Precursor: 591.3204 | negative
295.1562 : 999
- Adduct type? [2M-H]-
- Chemical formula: C17H20N4O
- Candidate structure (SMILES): N(Cc1cccc(-c2n[nH]c(C)n2)c1)C(=O)C1CC1C1CC1
- MS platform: Bruker timsTOF Pro 2
- Which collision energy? 40 eV
- Collision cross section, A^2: 241.9
